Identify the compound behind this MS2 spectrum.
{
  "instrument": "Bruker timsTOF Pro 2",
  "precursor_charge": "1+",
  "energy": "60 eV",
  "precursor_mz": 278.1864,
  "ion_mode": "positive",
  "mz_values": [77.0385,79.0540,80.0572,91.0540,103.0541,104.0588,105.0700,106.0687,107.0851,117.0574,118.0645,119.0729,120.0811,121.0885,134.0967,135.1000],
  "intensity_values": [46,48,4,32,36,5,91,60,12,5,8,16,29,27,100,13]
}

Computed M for [M+H]+: 278.1864 - 1.0073 = 277.1791
Mass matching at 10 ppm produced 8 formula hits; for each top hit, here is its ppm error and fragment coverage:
C15H23N3O2 +0.3 ppm, 88%
C8H23N9S -2.1 ppm, 28%
C12H24FN3O3 -3.8 ppm, 3%
C8H20FN9O +5.9 ppm, 42%
C13H22F3N3 +9.2 ppm, 16%
Record: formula C15H23N3O2; mass accuracy +0.3 ppm; RDBE 6; chosen by fragment support.
Fragment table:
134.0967 C9H12N+, loss of C6H12N2O2
121.0885 C8H11N+, loss of C7H13N2O2
120.0811 C8H10N+, loss of C7H14N2O2
119.0729 C8H9N+, loss of C7H15N2O2
107.0851 C8H11+, loss of C7H13N3O2
105.0700 C8H9+, loss of C7H15N3O2
103.0541 C8H7+, loss of C7H17N3O2
91.0540 C7H7+, loss of C8H17N3O2
77.0385 C6H5+, loss of C9H19N3O2; phenyl
Output: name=1-{2-[(2,4-dimethylphenyl)amino]acetyl}-3-(2-methylpropyl)urea; formula=C15H23N3O2; smiles=Cc1ccc(NCC(=O)NC(=O)NCC(C)C)c(C)c1
